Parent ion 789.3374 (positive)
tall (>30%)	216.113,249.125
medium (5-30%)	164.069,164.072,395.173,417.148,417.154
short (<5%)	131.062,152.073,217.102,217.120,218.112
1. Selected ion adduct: [2M+H]+
2. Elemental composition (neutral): C21H22N4O4
3. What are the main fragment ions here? 249.125 C13H17N2O3+, 216.113 C12H14N3O+, 164.072 C9H10NO2+, 131.062 C8H7N2+
4. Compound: N-(3-cyanophenyl)-2-({[(2,3-dihydro-1,4-benzodioxin-6-yl)carbamoyl]methyl}(ethyl)amino)acetamide
5. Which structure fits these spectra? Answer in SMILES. CCN(CC(=O)Nc1cccc(C#N)c1)CC(=O)Nc1ccc2c(c1)OCCO2
6. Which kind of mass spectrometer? Bruker timsTOF Pro 2
7. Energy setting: 60 eV
8. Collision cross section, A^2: 271.9
